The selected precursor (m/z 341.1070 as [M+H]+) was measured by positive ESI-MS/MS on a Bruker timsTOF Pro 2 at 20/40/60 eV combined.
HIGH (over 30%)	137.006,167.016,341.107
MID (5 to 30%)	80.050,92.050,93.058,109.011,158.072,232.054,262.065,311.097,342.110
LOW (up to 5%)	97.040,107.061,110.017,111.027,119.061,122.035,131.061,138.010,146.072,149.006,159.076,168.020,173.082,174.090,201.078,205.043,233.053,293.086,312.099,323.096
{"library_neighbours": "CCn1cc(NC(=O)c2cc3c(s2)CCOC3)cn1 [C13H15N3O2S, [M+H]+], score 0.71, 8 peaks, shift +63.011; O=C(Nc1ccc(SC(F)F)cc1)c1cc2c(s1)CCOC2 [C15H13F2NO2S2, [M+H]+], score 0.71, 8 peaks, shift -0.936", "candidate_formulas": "C17H16N4O2S (+1.0 ppm), C8H20Cl2F2N6O2 (+1.3 ppm), C13H16N4O7 (-6.4 ppm), C14H26ClO3PS (-9.3 ppm); 89 CHNOPSFCl formulas within 10 ppm", "formula": "C17H16N4O2S", "fragments": "167.016 C8H7O2S+, 137.006 C7H5OS+, 80.050 C5H6N+", "smiles": "O=C(Nc1cnn(Cc2ccncc2)c1)c1cc2c(s1)CCOC2"}
